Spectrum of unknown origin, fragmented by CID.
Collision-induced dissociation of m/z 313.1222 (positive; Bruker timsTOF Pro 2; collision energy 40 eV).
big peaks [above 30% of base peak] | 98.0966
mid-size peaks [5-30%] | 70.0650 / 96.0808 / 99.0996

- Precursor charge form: [M+H]+
- Elemental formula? C14H20N2O4S
- Structural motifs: carboxylic acid; tertiary amine; sulfonamide; benzene ring; piperidine
- Output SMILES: CN1CCC(N(C)S(=O)(=O)c2cccc(C(=O)O)c2)CC1
- Which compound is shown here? 3-[methyl(1-methylpiperidin-4-yl)sulfamoyl]benzoic acid
